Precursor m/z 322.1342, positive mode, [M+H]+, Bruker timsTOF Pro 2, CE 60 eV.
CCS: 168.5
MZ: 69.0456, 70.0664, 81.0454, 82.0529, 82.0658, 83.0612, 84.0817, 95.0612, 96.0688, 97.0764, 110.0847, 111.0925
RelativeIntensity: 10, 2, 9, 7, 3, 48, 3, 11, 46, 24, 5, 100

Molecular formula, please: C14H19N5O2S. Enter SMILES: CCN1CCN(S(=O)(=O)c2cccnc2)CC1c1ncc[nH]1.
